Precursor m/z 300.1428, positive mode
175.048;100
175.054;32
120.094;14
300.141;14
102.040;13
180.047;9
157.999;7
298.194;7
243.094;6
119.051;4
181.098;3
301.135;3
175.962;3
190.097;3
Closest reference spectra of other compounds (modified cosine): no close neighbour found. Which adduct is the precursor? [M+Na]+. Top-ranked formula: C13H19N5O2. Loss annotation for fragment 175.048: C6H11N3. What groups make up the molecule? amide. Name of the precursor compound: 3-(3,5-diethyl-1H-1,2,4-triazol-1-yl)-N-(5-methyl-1,2-oxazol-3-yl)propanamide. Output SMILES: n1(CCC(=O)Nc2cc(C)on2)nc(CC)nc1CC. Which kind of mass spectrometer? Bruker timsTOF Pro 2. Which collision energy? 20/40/60 eV combined. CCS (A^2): 171.5.
